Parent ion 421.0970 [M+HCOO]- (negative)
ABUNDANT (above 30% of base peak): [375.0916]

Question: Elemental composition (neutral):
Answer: C19H18ClFN2O3
Question: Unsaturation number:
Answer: 11
Question: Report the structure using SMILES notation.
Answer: O=C(Nc1ccc(CC(=O)N2CCOCC2)cc1)c1ccc(F)cc1Cl
Question: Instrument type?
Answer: Orbitrap ID-X
Question: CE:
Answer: 15% (normalized)
